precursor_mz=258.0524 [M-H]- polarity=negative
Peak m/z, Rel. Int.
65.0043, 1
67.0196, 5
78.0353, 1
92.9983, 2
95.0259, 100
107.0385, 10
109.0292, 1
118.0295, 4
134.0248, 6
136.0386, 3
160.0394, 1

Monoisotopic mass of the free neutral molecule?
259.0593
Based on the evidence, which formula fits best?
C12H9N3O4
Please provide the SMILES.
O=C(Nc1ccc2c(c1)OCO2)c1ccc(=O)[nH]n1
Which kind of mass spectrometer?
Bruker timsTOF Pro 2
Which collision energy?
40 eV
Collision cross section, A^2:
159.7
